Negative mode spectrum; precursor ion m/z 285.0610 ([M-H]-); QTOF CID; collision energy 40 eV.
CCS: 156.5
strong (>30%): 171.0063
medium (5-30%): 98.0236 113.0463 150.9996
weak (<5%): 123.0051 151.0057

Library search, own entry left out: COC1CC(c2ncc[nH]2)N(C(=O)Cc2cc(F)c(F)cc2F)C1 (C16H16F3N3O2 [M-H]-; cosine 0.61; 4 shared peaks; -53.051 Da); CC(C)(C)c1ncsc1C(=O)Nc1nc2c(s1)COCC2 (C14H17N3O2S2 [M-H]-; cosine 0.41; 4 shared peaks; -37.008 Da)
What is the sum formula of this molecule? C11H9F3N4O2
Index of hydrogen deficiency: 8
Structure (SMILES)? COc1nc(NC(=O)Cc2cc(F)c(F)cc2F)n[nH]1
